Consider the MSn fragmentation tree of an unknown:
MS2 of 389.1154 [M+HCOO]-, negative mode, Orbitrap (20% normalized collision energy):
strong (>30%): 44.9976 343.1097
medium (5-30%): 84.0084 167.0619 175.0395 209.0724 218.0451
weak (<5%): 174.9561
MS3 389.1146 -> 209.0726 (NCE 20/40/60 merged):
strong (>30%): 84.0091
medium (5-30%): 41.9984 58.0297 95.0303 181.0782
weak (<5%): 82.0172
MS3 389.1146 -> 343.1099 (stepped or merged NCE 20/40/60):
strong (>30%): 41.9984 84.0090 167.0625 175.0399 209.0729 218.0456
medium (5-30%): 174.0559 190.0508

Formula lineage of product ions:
C19H18FN2O6- -(C6H9FO5)-> C13H9N2O-
C19H18FN2O6- -(CH2O2)-> C18H16FN2O4-
{"formula": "C18H17FN2O4", "smiles": "O=C(NCc1ccc(F)cc1)NCC(O)c1ccc(-c2ccco2)o1"}
